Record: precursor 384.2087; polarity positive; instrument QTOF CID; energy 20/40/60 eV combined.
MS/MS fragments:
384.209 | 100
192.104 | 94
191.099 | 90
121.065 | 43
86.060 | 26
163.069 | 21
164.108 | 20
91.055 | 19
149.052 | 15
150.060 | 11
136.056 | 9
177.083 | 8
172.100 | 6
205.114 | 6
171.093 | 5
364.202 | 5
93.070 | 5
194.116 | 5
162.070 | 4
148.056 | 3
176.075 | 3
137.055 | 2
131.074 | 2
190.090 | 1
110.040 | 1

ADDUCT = [M+H]+
FORMULA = C22H26FN3O2
SMILES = CN(C)C(=O)COc1ccccc1CN1CCN(C2CC2)c2ccc(F)cc21
